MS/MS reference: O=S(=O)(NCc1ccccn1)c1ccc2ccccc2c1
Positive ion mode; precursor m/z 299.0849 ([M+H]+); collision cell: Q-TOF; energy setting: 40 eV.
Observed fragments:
218.0964 3.1
217.0893 4.7
155.0612 3.4
145.0659 3.6
127.0552 100.0
107.0611 7.4
92.0501 13.6
